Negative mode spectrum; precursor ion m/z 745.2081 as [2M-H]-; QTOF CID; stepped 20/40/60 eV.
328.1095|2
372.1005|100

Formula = C20H20ClNO4
